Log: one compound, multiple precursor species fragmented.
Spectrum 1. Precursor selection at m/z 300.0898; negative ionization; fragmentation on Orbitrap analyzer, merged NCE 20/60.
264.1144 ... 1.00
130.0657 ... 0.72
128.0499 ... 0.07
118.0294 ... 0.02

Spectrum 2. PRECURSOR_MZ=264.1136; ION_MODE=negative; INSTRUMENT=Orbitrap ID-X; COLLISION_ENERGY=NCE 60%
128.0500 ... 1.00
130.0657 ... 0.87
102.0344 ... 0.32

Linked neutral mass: 265.1204 from 300.0898 as [M+Cl]-; 265.1209 from 264.1136 as [M-H]-
- Deduce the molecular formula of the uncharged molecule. C16H15N3O
- Write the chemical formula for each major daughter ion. from the [M-H]- precursor, 130.0657 C9H8N-, 128.0500 C9H6N-, 102.0344 C7H4N-
- Deduced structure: Cc1ccncc1NC(=O)C(C)c1cccc(C#N)c1
